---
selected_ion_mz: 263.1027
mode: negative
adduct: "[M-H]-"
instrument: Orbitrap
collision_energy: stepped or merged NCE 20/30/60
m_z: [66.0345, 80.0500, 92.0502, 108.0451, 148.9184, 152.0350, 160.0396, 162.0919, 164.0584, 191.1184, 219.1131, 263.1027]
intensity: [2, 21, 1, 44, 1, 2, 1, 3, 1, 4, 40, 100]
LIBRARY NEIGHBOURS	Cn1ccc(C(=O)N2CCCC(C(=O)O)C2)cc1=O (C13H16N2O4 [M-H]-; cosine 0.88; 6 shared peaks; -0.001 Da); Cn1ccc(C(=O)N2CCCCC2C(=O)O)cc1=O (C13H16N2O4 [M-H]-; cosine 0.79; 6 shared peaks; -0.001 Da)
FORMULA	C13H16N2O4
FRAGMENTS	219.1131 C12H15N2O2-; 108.0451 C6H6NO-; 80.0500 C5H6N-
GROUPS	carboxylic acid; amide; pyridine; piperidine
SMILES	Cn1ccc(C(=O)N2CCC(C(=O)O)CC2)cc1=O
